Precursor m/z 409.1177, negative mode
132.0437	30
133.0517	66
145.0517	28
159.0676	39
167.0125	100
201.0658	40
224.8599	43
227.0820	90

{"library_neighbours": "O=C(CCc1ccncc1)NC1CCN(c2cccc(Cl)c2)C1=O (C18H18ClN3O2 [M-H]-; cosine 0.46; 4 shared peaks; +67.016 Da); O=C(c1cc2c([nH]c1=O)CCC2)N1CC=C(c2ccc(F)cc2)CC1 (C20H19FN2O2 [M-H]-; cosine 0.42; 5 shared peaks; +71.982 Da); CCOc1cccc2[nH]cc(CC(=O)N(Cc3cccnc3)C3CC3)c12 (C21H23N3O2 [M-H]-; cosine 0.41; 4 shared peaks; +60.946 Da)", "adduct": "[M-H]-", "formula": "C20H19ClN6O2", "groups": "ester; methoxy; benzene ring; piperidine; imidazole; pyrimidine; aryl chloride", "smiles": "COC(=O)c1ccc2nc(C3CCN(c4ncnc5[nH]cc(Cl)c45)CC3)[nH]c2c1", "instrument": "Orbitrap ID-X", "collision_energy": "60% (normalized)"}
